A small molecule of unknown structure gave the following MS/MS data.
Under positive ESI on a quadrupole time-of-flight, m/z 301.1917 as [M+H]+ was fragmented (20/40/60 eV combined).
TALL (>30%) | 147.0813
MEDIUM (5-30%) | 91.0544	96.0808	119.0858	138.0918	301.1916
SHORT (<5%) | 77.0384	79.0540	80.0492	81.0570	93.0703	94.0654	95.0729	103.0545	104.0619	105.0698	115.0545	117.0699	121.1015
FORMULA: C18H24N2O2
SMILES: Cc1cc(C)c(C(=O)NC(C)Cc2c(C)noc2C)c(C)c1
